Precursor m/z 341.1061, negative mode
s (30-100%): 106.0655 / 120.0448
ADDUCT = [M-H]-
FORMULA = C19H19ClN2O2
PRECURSOR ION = C19H18ClN2O2-
SMILES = Cc1ccc(N2C(=O)CC(NCCc3ccc(Cl)cc3)C2=O)cc1
INSTRUMENT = Orbitrap ID-X
COLLISION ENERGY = 60% (normalized)
